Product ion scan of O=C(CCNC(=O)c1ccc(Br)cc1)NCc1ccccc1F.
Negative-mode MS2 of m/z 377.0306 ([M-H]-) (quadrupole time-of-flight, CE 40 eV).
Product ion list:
m/z 95.0282/9 102.0345/53 [C7H4N-] 116.0539/5 119.0499/9 [C8H7O-] 144.0449/25 [C9H6NO-] 146.0618/18 197.9563/100 [C7H5BrNO-]
